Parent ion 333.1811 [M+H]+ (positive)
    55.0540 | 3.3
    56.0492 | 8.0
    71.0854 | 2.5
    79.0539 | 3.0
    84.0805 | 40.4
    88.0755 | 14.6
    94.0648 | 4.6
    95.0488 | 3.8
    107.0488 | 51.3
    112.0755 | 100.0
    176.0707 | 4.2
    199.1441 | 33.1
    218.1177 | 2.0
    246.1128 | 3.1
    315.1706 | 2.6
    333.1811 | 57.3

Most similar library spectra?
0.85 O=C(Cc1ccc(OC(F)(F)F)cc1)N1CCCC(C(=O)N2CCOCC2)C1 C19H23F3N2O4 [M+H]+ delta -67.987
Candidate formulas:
C10H26ClFN6O3 (-0.2 ppm), C18H24N2O4 (+0.7 ppm), C16H26F2N2OS (+1.3 ppm), C14H28F3O3P (+3.0 ppm), C17H29ClO4 (-4.9 ppm); 19 CHNOPSFCl formulas within 5 ppm
Formula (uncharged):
C18H24N2O4
Do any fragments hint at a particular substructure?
84.0805 = tetrahydropyridinium (piperidine type)
Predicted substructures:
amide; phenol; benzene ring; piperidine; morpholine
Putative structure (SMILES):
O=C(Cc1cccc(O)c1)N1CCC(C(=O)N2CCOCC2)CC1
Which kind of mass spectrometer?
Orbitrap ID-X
Energy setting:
NCE 20/30/60 merged
